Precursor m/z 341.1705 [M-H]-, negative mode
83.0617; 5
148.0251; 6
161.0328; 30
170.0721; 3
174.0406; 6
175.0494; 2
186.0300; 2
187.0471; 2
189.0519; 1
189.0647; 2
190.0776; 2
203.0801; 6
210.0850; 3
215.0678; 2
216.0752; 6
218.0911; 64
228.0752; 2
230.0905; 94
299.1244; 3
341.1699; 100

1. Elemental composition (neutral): C15H21F3N6
2. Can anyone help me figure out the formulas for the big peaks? 299.1244 C12H14F3N6-; 230.0905 C10H11F3N3-; 218.0911 C9H11F3N3-; 216.0752 C9H9F3N3-; 203.0801 C9H10F3N2-; 174.0406 C7H5F3N2-; 161.0328 C6H4F3N2-; 148.0251 C5H3F3N2-
3. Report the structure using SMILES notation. C1C(c2ncc(C(F)(F)F)[nH]2)CCCN1Cc1ncnn1C(C)C
4. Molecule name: 1-{[1-(propan-2-yl)-1H-1,2,4-triazol-5-yl]methyl}-3-[5-(trifluoromethyl)-1H-imidazol-2-yl]piperidine
5. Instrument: Bruker timsTOF Pro 2
6. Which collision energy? 40 eV
7. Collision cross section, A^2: 183.7
